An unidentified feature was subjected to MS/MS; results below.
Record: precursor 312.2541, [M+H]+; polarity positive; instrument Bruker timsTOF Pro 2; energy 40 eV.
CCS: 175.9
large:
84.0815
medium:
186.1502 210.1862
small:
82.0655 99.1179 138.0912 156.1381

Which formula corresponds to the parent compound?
C18H33NO3
Predicted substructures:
amide; piperidine
Compound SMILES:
CCCC(CCC)C(=O)N1CCC(OCC2CCCO2)CC1
